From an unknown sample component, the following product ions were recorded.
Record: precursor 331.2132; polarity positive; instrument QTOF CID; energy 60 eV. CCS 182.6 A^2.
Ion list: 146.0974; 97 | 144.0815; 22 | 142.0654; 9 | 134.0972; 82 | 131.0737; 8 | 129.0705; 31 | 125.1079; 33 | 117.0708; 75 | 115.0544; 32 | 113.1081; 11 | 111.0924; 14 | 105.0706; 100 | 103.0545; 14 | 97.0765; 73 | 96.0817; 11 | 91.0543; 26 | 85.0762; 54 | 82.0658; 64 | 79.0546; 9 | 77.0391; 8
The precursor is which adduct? [M+H]+. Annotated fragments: 146.0974 C10H12N+; 134.0972 C9H12N+; 125.1079 C7H13N2+; 117.0708 C9H9+; 105.0706 C8H9+; 97.0765 C5H9N2+; 85.0762 C4H9N2+; 82.0658 C5H8N+. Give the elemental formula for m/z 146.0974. C10H12N+. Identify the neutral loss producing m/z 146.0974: C8H15N3O2. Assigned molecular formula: C18H26N4O2. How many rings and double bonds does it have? 8. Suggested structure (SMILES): CC(c1ccccc1)C(NC(=O)C1CN2CCCN1CC2)C(N)=O.
